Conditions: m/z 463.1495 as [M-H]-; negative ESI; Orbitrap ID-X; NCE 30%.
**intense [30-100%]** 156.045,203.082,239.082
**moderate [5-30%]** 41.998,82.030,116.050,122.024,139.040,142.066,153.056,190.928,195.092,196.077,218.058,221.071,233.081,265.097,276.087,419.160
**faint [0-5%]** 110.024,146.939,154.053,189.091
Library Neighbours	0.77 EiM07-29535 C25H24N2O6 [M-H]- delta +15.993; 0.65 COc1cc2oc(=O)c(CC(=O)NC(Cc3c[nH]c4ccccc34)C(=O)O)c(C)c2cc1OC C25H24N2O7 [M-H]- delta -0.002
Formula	C25H24N2O7
Fragments	419.160 C24H23N2O5-, 276.087 C14H14NO5-, 218.058 C12H10O4-, 203.082 C11H11N2O2-, 116.050 C8H6N-
Neutral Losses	CO2 (carbon dioxide) to 419.160
Diagnostic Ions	41.998 = cyanate
Class	Organic acids and derivatives > Carboxylic acids and derivatives
Name	EiM07-20344
Smiles	COc1cc(OC)c2c(C)c(CC(=O)NC(Cc3c[nH]c4ccccc34)C(=O)O)c(=O)oc2c1
